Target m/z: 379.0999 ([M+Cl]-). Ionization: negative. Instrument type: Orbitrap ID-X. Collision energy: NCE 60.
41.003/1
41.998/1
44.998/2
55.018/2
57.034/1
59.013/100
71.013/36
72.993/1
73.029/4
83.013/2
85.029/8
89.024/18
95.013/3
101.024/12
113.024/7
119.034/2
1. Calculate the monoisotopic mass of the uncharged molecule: 344.1319
2. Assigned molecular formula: C12H24O11
3. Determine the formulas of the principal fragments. 101.024 C4H5O3-; 89.024 C3H5O3-; 85.029 C4H5O2-; 71.013 C3H3O2-; 59.013 C2H3O2-
4. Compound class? Lipids and lipid-like molecules > Fatty Acyls > Fatty acyl glycosides
5. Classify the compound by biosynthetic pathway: Carbohydrates > Saccharides > Disaccharides
6. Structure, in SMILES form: OCC(O)C(O)C(OC1OC(CO)C(O)C(O)C1O)C(O)CO
7. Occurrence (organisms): Helianthus annuus
